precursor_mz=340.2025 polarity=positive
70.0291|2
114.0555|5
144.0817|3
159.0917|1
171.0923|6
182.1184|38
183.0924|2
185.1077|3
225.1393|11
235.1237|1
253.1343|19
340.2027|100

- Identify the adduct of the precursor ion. [M+H]+
- Formula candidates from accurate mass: C12H27ClFN7O (+0.8 ppm), C20H25N3O2 (+1.6 ppm), C15H25F4N3O (+5.4 ppm), C15H23F2N7 (-9.1 ppm); 29 CHNOPSFCl formulas within 10 ppm
- Which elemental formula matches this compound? C20H25N3O2
- Functional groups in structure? amide, benzene ring, pyridine, piperidine, morpholine
- SMILES: Cc1ccc2nccc(N3CCC(C(=O)N4CCOCC4)CC3)c2c1
- Known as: 6-methyl-4-[4-(morpholine-4-carbonyl)piperidin-1-yl]quinoline
- Instrument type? Bruker timsTOF Pro 2
- Collision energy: 40 eV
- Collision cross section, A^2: 186.8
